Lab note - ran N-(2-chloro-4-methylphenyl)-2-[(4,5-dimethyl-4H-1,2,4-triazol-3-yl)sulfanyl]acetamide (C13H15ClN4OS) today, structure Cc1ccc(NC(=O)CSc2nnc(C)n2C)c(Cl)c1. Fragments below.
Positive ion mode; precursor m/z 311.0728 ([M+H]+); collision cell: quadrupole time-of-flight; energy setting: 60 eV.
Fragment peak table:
strong (>30%): 91.054 [C7H7+] 118.065 [C8H8N+] 119.073 [C8H9N+] 154.042 [C8H9ClN+] 152.027 [C8H7ClN+] 125.016 [C7H6Cl+] 69.045 98.071 [C4H8N3+]
CCS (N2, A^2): 173.3
